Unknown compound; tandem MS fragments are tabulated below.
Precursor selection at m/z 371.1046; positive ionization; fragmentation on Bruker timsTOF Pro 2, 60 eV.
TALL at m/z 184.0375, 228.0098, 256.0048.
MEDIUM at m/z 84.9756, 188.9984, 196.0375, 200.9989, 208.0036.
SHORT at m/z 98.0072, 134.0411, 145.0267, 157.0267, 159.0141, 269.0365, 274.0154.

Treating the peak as [M+H]+ leaves a neutral of 371.1046 - 1.0073 = 370.0973 Da.
We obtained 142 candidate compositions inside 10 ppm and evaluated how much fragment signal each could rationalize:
C12H15FN8O3S +0.4 ppm, 100%
C11H22N4O6S2 -2.0 ppm, 100%
C17H17F3N2O2S +2.8 ppm, 100%
Tied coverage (C17H17F3N2O2S / C11H22N4O6S2). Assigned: C17H17F3N2O2S | +2.8 ppm | RDBE 9
Going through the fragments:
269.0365 C12H8F3N2S+, loss of C5H10O2
256.0048 C11H5F3NOS+, loss of C6H13NO
228.0098 C10H5F3NS+, loss of C7H13NO2
159.0141 C9H5NS+, loss of C8H13F3NO2
145.0267 C7H4F3+, loss of C10H14N2O2S
Here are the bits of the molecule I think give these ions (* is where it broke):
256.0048 *C(=O)c1csc(-c2cccc(C(F)(F)F)c2)n1
228.0098 *c1csc(-c2cccc(C(F)(F)F)c2)n1
159.0141 *c1cccc(-c2nc(*)cs2)c1
145.0267 *c1cccc(C(F)(F)F)c1
The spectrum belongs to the C17H17F3N2O2S compound C(N(C)C(=O)c1csc(-c2cccc(C(F)(F)F)c2)n1)C1(CO)CC1.
